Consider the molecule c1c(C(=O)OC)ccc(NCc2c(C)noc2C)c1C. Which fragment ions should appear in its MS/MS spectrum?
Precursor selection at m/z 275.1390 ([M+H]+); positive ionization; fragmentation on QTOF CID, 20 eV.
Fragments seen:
82.065: 0.130 "C5H8N+"; 100.076: 0.032; 110.061: 0.764 "C6H8NO+"; 134.061: 0.268 "C8H8NO+"; 163.077: 0.032 "C10H11O2+"; 166.087: 0.464 "C9H12NO2+"; 178.087: 0.045 "C10H12NO2+"; 216.102: 0.047; 232.121: 0.029 "C13H16N2O2+"; 233.129: 0.037 "C13H17N2O2+"; 243.114: 1.000 "C14H15N2O2+"; 275.140: 0.164 "C15H19N2O3+"
